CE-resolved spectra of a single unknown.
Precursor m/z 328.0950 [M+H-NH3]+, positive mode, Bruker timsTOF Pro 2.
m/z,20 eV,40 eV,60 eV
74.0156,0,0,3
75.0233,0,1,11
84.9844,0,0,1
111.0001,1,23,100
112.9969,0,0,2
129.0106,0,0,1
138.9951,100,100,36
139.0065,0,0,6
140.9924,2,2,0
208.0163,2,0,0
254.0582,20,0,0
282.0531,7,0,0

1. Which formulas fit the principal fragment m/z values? 111.0001 C6H4Cl+, 75.0233 C6H3+
2. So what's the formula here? C16H17ClN6O
3. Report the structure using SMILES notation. Cc1[nH]c(-c2cccc(Cl)c2)nc1C(=O)N(C)Cc1nncn1C
